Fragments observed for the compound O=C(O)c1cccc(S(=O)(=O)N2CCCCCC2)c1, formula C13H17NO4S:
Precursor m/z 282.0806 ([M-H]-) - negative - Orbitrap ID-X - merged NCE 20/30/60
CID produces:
# m/e  RelativeIntensity
162.0590  100
282.0796  68
238.0902  50
63.9619  46
64.9697  31
141.0013  3
